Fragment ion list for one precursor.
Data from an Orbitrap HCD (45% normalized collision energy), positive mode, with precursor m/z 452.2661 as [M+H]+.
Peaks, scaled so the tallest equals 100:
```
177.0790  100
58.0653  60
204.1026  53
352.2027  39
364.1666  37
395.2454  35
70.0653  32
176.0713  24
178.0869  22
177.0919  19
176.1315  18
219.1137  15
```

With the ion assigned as [M+H]+, the free molecule has mass 452.2661 - 1.0073 = 451.2588.
Tolerance 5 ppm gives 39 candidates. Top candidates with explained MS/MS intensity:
C25H33N5O3 +1.1 ppm, 100%
C22H34FN5O4 -1.5 ppm, 76%
C21H37F3N3O2P +2.8 ppm, 80%
C19H34N9O2P +3.4 ppm, 100%
Candidate C25H33N5O3 preferred (+1.1 ppm, RDBE 12); candidates such as C19H34N9O2P achieve the same coverage only with more heteroatom kinds.
Diagnostic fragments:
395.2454 C23H31N4O2+, loss of C2H3NO
364.1666 C21H22N3O3+, loss of C4H12N2
352.2027 C21H26N3O2+, loss of C4H8N2O
204.1026 C12H14NO2+, loss of C13H20N4O
178.0869 C10H12NO2+, loss of C15H22N4O
177.0790 C10H11NO2+, loss of C15H23N4O
176.0713 C10H10NO2+, loss of C15H24N4O
70.0653 C4H8N+, loss of C21H26N4O3
58.0653 C3H8N+, loss of C22H26N4O3
Cleaved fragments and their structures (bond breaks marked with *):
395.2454 *N1N=C(c2ccc(N3CCN(C)CC3)cc2)c2cc(OC)c(OC)cc2CC1C
352.2027 *Cc1cc(OC)c(OC)cc1C(=N*)c1ccc(N2CCN(C)CC2)cc1
Best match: (rac)-BAY1238097 (C25H33N5O3), SMILES CNC(=O)N1N=C(c2ccc(N3CCN(C)CC3)cc2)c2cc(OC)c(OC)cc2CC1C
